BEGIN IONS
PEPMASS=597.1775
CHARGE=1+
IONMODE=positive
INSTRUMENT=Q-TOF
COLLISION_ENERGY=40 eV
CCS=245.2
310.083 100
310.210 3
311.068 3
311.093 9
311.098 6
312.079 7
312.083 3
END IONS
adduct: [2M+Na]+
neutral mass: 287.0940
formula: C11H17N3O4S
